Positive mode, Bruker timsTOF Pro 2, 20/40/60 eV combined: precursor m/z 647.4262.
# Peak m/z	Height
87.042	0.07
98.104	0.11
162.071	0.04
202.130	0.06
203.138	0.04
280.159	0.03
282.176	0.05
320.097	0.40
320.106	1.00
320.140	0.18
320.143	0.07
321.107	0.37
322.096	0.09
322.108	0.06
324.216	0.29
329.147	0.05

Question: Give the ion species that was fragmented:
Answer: [2M+H]+
Question: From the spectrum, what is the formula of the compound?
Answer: C19H25N5
Question: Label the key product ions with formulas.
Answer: 324.216 C19H26N5+
Question: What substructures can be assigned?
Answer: benzene ring; imidazole; pyrazole
Question: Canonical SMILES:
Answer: CCc1c(NCc2cncn2C(C)C)cnn1-c1ccccc1C
